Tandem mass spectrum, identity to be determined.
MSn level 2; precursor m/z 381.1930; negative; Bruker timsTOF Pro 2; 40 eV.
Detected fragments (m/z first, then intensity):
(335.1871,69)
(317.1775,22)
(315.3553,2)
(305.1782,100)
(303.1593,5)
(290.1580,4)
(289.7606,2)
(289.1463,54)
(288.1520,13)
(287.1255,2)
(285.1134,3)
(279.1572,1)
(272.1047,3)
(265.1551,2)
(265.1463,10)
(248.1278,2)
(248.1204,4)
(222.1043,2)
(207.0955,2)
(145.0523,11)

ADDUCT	[M+HCOO]-
NEUTRAL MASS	336.1950
NEUTRAL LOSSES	CH2O2 (formic acid from the adduct) to 335.1871
FORMULA	C20H24N4O
RDBE	11
SMILES	Cc1nn(C)c(C)c1C1OCCC1CNc1ccnc2ccccc12
